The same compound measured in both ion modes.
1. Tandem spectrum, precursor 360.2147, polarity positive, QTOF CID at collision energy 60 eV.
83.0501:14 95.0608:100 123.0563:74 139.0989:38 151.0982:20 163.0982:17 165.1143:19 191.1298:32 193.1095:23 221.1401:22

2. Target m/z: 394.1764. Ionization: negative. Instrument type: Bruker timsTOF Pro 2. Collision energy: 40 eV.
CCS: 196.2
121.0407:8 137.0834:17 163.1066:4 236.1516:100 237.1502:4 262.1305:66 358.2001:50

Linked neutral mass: 359.2074 from 360.2147 as [M+H]+, 359.2070 from 394.1764 as [M+Cl]-
{"formula": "C17H25N7O2", "fragments": "from the [M+H]+ precursor, 193.1095 C9H13N4O+, 191.1298 C10H15N4+, 139.0989 C6H11N4+, 123.0563 C6H7N2O+, 95.0608 C5H7N2+", "smiles": "Cc1nccn1CC(=O)NC1CCOCC1Nc1cc(N(C)C)ncn1"}
